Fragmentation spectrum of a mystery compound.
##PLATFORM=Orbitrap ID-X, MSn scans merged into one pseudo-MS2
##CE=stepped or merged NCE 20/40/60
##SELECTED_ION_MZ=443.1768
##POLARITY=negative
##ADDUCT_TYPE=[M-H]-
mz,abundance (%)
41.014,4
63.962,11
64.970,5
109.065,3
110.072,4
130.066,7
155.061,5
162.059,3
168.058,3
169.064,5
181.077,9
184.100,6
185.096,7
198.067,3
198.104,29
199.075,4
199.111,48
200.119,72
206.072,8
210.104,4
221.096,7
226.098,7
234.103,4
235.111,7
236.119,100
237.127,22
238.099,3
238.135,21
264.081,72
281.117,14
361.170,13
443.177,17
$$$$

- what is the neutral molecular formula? C22H28N4O4S
- Putative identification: 3-[3-(AZEPANE-1-SULFONYL)-4-METHYLPHENYL]-2-ETHYL-4H,5H,6H,7H,8H-PYRAZOLO[1,5-A][1,3]DIAZEPINE-5,8-DIONE
- Write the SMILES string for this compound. CCc1nn2c(c1-c1ccc(C)c(S(=O)(=O)N3CCCCCC3)c1)NC(=O)CCC2=O
